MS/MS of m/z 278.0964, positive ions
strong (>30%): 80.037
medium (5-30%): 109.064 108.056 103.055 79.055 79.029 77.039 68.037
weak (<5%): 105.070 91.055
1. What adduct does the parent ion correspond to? [M+H]+
2. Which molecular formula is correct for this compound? C13H15N3O2S
3. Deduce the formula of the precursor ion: C13H16N3O2S+
4. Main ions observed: 108.056 C5H6N3+; 80.037 C4H4N2+; 77.039 C6H5+
5. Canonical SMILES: CCc1ccccc1S(=O)(=O)N(C)c1cnccn1
6. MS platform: Bruker timsTOF Pro 2
7. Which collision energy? 60 eV
8. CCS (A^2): 161.8
